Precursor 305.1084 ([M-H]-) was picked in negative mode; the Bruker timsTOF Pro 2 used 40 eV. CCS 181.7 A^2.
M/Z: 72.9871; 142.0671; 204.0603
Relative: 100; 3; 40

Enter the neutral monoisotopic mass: 306.1150
Which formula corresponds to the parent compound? C14H18N4O2S
Write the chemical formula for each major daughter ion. 204.0603 C10H10N3S-
What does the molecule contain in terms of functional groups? alcohol; urea; benzene ring
Candidate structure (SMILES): Cc1cc(C)cc(-c2nnc(NC(=O)NC(C)CO)s2)c1
